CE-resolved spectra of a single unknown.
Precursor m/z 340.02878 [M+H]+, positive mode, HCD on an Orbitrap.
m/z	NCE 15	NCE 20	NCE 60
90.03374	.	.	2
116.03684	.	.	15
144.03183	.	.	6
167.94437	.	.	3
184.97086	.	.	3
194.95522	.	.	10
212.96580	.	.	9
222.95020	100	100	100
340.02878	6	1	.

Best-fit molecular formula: C13H14BrN3O3. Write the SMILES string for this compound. O=C(NCC1COCCO1)c1cnn2cccc(Br)c12.
